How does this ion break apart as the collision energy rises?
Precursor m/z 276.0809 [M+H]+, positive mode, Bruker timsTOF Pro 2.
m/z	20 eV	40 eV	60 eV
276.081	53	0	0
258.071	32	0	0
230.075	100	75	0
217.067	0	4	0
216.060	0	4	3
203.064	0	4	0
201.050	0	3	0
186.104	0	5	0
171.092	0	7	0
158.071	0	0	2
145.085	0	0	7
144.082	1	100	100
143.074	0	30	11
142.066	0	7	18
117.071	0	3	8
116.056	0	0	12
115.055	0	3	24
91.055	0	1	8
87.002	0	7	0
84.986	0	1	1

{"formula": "C13H13N3O2S", "smiles": "C(Sc1nc(-c2ccc3c(c2)CCC3)n[nH]1)C(=O)O"}
